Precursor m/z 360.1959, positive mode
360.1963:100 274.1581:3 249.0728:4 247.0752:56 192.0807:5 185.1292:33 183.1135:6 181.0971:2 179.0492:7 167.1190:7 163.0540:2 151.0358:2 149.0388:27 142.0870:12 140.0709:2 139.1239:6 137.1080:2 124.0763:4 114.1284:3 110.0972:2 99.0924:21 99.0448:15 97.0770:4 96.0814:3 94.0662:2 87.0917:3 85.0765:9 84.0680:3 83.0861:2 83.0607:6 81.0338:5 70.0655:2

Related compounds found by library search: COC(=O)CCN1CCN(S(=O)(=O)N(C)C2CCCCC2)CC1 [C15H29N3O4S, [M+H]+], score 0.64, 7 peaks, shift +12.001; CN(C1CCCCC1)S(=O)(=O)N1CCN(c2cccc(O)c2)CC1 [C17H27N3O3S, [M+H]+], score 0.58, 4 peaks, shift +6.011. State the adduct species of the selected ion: [M+H]+. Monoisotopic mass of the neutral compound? 359.1879. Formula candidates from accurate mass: C24H25NO2 (+0.3 ppm), C16H29N3O4S (+2.1 ppm), C22H24F3N (+7.1 ppm), C13H31Cl2N5O2 (+8.8 ppm), C19H23F2N5 (-9.8 ppm); 50 CHNOPSFCl formulas within 10 ppm. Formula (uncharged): C16H29N3O4S. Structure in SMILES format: CN(C1CCCCC1)S(=O)(=O)N1CCN(CC2(C(=O)O)CC2)CC1. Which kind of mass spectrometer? Bruker timsTOF Pro 2. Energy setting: stepped 20/40/60 eV. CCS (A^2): 189.3.
